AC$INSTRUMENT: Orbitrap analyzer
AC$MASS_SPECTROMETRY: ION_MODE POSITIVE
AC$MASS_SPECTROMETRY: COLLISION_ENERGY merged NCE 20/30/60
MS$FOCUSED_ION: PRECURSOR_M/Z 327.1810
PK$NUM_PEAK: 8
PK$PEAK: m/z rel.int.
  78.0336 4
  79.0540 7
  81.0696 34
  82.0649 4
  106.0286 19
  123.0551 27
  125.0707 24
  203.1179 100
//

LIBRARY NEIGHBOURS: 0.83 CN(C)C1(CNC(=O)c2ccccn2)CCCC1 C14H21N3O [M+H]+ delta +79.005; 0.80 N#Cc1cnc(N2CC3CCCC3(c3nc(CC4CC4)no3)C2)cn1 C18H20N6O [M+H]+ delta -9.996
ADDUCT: [M+H]+
FORMULA: C18H22N4O2
RDBE: 10
GROUPS: amide; pyridine; pyrimidine
SMILES: c1(OC2CCC(NC(=O)c3cccnc3)CC2)nc(C)cc(C)n1
